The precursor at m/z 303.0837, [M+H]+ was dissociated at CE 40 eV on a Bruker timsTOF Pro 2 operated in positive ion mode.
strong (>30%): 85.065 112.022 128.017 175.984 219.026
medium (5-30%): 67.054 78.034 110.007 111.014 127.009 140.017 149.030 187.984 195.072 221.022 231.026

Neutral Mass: 302.0759
Fragments: 219.026 C7H11N2O2S2+, 175.984 C5H6NO2S2+, 112.022 C5H6NS+, 85.065 C5H9O+, 67.054 C5H7+
Formula: C12H18N2O3S2
Rdbe: 5
Smiles: CN(C)S(=O)(=O)c1ccc(SCC2CCCO2)nc1
